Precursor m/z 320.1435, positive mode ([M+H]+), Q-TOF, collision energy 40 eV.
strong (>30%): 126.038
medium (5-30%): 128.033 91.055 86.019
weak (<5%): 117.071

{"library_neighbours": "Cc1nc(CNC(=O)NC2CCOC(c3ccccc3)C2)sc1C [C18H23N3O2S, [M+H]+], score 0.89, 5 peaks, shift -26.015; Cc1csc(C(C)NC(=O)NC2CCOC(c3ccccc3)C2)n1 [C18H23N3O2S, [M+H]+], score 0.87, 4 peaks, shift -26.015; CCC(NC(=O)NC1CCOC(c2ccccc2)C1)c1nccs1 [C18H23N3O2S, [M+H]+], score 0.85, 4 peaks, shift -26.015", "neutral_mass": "319.1354", "formula": "C16H21N3O2S", "fragments": "126.038 C6H8NS+; 117.071 C9H9+; 91.055 C7H7+", "diagnostic_ions": "91.055 = benzyl/tropylium", "name": "3-[(4,5-dimethyl-1,3-thiazol-2-yl)methyl]-1-(1-hydroxy-3-phenylpropan-2-yl)urea", "smiles": "c1ccccc1CC(CO)NC(=O)NCc1nc(C)c(C)s1"}
